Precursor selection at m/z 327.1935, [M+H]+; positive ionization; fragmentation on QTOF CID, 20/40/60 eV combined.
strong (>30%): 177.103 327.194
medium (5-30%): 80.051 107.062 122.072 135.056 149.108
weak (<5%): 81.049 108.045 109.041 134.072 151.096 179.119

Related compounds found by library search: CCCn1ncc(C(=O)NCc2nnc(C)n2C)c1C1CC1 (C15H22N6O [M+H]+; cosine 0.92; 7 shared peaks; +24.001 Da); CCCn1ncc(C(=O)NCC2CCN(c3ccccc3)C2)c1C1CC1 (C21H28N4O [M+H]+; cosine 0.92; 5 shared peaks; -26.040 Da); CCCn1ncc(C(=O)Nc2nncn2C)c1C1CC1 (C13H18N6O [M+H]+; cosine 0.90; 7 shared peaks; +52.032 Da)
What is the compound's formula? C17H22N6O
Structural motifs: amide, pyrazole, pyrimidine
Candidate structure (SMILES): Nc1ncc2c(n1)CCN(C(=O)c1cnn(CCC)c1C1CC1)C2
